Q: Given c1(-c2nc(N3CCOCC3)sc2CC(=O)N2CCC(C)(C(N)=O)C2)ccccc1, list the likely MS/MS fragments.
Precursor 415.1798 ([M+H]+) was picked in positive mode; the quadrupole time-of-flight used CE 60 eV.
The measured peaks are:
147.027, 100 / 259.091, 54 = C14H15N2OS+ / 215.064, 7 = C12H11N2S+ / 202.056, 6 / 149.024, 6 / 84.081, 5 = C5H10N+ / 261.089, 4 / 115.055, 4 / 201.050, 4 = C11H9N2S+ / 203.066, 4 / 130.032, 4 / 86.006, 3 / 162.038, 3 = C9H8NS+ / 213.049, 2 = C12H9N2S+ / 188.049, 2
